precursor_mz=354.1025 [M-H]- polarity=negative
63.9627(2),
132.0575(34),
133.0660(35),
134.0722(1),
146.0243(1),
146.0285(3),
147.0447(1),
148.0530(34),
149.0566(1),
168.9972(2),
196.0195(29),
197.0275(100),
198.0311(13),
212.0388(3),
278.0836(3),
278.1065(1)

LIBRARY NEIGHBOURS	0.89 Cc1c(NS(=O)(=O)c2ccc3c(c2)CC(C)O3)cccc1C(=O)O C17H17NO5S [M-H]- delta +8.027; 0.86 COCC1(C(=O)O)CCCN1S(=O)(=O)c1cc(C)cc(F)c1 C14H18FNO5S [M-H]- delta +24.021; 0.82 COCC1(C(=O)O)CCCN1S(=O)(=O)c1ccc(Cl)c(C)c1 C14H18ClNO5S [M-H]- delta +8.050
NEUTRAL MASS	355.1090
FORMULA	C16H21NO6S
FRAGMENTS	197.0275 C9H9O3S-, 146.0285 C5H8NO2S-, 133.0660 C9H9O-, 132.0575 C9H8O-
SMILES	OC(=O)C1(COC)CCCN1S(=O)(=O)c1ccc2c(c1)CCCO2
INSTRUMENT	Bruker timsTOF Pro 2
COLLISION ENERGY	40 eV
CCS	177.8
